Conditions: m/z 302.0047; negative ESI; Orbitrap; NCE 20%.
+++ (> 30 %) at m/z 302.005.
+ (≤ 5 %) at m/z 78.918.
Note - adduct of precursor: [M-H]-. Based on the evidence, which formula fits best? C12H10BrN5. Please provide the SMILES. CNc1ncnc2c1cnn2-c1cccc(Br)c1.
